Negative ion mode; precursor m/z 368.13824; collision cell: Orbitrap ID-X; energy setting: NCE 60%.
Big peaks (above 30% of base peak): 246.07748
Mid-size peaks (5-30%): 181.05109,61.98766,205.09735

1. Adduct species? [M+Cl]-
2. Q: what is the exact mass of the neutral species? 333.1689
3. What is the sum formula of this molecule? C17H23N3O4
4. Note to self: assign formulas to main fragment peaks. 205.09735 C11H13N2O2-
5. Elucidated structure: c12cc(NC(=O)NC3CCOCC3)ccc1CCN(C(=O)OC)C2
